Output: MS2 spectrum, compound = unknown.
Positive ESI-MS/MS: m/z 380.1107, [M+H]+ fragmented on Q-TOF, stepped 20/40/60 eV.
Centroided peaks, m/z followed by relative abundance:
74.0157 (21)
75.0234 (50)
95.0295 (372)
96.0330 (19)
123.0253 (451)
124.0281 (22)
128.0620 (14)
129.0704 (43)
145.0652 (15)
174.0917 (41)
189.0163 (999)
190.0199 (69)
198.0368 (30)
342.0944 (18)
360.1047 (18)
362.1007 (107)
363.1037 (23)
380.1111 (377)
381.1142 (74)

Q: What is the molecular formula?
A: C19H16F3NO4
Q: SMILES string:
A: O=C(O)C1CN(C(=O)c2ccccc2OC(F)(F)F)CC1c1ccccc1
